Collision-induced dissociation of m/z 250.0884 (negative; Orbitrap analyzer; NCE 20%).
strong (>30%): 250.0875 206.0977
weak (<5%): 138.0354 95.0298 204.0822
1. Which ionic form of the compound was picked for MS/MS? [M-H]-
2. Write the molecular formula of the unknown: C13H14FNO3
3. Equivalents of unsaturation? 7
4. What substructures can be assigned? carboxylic acid, amide, benzene ring, piperidine, aryl fluoride
5. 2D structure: c1cc(C(=O)N2CCC(C(=O)O)CC2)ccc1F
